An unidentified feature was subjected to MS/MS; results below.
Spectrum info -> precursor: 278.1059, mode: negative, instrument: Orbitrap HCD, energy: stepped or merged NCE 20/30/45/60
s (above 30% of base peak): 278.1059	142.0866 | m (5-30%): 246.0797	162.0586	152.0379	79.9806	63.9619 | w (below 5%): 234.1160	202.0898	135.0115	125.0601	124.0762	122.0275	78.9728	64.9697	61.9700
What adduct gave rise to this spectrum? [M-H]-
What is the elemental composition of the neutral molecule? C11H21NO5S
Can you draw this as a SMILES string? COCC(C)S(=O)(=O)NC1CCC(C(=O)O)CC1
